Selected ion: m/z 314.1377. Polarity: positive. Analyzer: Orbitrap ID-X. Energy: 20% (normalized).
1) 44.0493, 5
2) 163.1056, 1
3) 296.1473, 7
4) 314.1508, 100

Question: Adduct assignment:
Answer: [M+H-H2O]+
Question: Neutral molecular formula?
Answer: C19H22FNOS
